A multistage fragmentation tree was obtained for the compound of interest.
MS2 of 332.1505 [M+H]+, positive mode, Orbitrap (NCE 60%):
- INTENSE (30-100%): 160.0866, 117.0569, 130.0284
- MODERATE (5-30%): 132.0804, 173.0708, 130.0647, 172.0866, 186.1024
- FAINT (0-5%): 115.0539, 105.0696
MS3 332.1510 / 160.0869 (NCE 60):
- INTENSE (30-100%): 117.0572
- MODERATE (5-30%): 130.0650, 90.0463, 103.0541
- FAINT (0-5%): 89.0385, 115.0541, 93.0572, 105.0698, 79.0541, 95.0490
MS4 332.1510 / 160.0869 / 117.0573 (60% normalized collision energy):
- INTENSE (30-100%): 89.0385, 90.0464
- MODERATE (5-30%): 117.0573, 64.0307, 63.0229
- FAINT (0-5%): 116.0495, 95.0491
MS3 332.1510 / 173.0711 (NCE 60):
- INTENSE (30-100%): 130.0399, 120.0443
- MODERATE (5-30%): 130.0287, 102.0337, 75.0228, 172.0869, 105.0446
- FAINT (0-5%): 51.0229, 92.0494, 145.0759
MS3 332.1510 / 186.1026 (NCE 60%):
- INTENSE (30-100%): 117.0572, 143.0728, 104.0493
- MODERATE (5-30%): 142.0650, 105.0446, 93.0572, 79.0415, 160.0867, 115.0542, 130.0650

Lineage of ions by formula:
C19H18N5O+, minus C10H8N2O gives C9H10N3+, minus CH3N2 gives C8H7N+
C19H18N5O+, minus C9H9N3 gives C10H9N2O+
C19H18N5O+, minus C8H6N2O gives C11H12N3+
What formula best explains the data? C19H17N5O
Give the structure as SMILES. Cc1cc(-c2ccncc2)nn1CCNC(=O)c1cccc(C#N)c1
